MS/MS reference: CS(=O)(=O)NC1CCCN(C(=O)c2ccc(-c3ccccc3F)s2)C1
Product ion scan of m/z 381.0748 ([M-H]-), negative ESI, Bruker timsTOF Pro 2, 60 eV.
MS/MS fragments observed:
<moz>63.963 78.973 78.986 80.981 93.997 157.012 177.018</moz>
<intensity>0.24 0.58 0.16 0.09 0.79 1.00 0.93</intensity>
<assignment>"O2S-" "HNO2S-" "CH3O2S-" "C4HS-" "CH4NO2S-" "C10H5S-" "C10H6FS-"</assignment>
